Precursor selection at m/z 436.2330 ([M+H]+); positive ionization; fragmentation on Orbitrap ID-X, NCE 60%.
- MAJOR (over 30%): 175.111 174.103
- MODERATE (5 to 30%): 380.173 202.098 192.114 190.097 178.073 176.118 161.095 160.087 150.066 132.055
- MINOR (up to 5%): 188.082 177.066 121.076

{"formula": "C24H29N5O3", "smiles": "Cc1nn(C(C)(C)C)c2nc(C(C)C)cc(C(=O)Nc3ccc4c(c3)OCC(=O)N4C)c12"}
